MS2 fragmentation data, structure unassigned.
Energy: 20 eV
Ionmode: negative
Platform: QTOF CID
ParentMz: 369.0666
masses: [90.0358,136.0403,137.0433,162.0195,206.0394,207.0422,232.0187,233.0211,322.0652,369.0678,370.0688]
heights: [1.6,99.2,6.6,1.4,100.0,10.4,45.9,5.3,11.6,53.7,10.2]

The [M-H]- assignment implies a neutral mass of 369.0666 + 1.0073 = 370.0739 Da.
161 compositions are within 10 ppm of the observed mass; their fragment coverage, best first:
C15H8F2N8O2 +0.1 ppm, 96%
C11H13F3N4O7 +0.7 ppm, 96%
C17H14N4O4S +0.8 ppm, 96%
Although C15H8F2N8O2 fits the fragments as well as C17H14N4O4S does, the formula is C17H14N4O4S (+0.8 ppm, RDBE 13).
Major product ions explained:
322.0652 C17H12N3O2S-, loss of HNO2
232.0187 C10H6N3O2S-, loss of C7H7NO2
206.0394 C9H8N3OS-, loss of C8H5NO3
136.0403 C7H6NO2-, loss of C10H7N3O2S
Parts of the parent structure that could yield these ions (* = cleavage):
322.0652 *c1ccccc1CC(=O)Nc1nc2ccc(NC(C)=O)cc2s1
232.0187 *C(=O)Nc1nc2ccc(NC(C)=O)cc2s1
206.0394 *Nc1nc2ccc(NC(C)=O)cc2s1
136.0403 *Cc1ccccc1[N+](=O)[O-]
With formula C17H14N4O4S, the structure that explains the spectrum is CC(=O)Nc1ccc2nc(NC(=O)Cc3ccccc3[N+](=O)[O-])sc2c1.
